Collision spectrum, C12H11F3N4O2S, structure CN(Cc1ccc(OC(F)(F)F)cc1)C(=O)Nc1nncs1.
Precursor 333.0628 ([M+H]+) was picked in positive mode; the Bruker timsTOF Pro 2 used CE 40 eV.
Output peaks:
**+++ (30-100%)** 175.037 [C8H6F3O+]
**++ (5-30%)** 108.069, 127.992 [C3H2N3OS+], 109.045
**+ (0-5%)** 107.061
CCS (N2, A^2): 165.9
